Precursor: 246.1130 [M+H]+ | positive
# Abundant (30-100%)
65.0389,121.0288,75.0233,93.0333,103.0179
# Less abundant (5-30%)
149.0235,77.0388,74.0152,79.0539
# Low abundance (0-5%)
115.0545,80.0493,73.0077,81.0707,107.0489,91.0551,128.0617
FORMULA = C14H15NO3
PRECURSOR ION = C14H16NO3+
RDBE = 8
GROUPS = carboxylic acid; amide; benzene ring
SMILES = C=C1CCN(C(=O)c2ccc(C(=O)O)cc2)CC1
NAME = 4-(4-methylidenepiperidine-1-carbonyl)benzoic acid
INSTRUMENT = Bruker timsTOF Pro 2
COLLISION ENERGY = 60 eV
CCS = 156.9
